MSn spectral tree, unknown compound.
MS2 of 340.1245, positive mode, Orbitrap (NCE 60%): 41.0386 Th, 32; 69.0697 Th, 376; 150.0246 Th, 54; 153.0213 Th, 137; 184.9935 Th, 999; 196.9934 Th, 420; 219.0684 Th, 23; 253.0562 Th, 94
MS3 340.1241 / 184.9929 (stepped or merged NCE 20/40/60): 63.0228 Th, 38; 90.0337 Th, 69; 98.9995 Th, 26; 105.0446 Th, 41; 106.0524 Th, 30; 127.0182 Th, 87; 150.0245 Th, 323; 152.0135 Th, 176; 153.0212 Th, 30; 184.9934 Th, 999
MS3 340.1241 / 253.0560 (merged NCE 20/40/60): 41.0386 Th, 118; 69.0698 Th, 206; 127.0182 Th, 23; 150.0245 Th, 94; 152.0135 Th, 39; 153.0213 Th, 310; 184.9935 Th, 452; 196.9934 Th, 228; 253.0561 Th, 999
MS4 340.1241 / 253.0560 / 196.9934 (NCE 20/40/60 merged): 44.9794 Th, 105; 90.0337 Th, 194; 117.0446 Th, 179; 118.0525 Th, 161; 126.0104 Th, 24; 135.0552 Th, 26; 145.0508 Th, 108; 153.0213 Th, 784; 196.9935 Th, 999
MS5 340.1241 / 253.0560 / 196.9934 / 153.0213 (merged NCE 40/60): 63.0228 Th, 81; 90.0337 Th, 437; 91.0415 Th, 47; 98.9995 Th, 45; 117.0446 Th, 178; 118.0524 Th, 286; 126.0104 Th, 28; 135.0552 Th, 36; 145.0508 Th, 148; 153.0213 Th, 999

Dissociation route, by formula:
C16H23ClN3OS+, minus C9H17NO gives C7H6ClN2S+
C16H23ClN3OS+, minus C4H9NO gives C12H14ClN2S+, minus C4H8 gives C8H6ClN2S+, minus CS gives C7H6ClN2+
Adduct	[M+H]+
Formula	C16H22ClN3OS
Smiles	CC(C)C(=O)NC(=S)Nc1cccc(Cl)c1N1CCCCC1
